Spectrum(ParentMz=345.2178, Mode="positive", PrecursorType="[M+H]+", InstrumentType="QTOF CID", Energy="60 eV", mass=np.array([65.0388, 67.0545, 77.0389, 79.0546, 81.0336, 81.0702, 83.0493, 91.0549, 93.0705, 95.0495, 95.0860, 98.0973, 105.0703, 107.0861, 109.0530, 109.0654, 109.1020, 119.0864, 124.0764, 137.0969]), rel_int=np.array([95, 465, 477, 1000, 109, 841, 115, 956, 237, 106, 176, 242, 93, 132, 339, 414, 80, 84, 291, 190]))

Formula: C20H28N2O3. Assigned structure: COc1ccccc1NC(=O)CC(C)NC1C2CCOC2C12CCC2.
